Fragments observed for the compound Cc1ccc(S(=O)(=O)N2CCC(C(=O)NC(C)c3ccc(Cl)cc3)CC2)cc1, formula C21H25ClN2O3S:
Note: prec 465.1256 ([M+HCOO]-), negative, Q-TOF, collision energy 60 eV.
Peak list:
| m/z | rel. int. | ion |
|---|---|---|
| 106.0666 | 29 | C7H8N- |
| 107.0521 | 3 |  |
| 155.0179 | 24 | C7H7O2S- |
| 170.0286 | 100 | C7H8NO2S- |
Collision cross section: 209.6
